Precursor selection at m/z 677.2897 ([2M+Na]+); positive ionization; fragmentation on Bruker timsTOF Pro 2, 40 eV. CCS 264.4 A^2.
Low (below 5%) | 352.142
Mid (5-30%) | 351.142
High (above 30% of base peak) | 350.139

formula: C17H18FN5O
